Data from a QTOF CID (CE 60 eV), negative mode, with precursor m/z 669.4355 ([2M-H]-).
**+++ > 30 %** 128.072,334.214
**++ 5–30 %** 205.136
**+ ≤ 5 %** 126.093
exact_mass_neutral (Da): 335.2209. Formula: C18H29N3O3. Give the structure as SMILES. Cc1nn(CC(C)C)c(C)c1CCC(=O)N1CCCCC1C(=O)O.
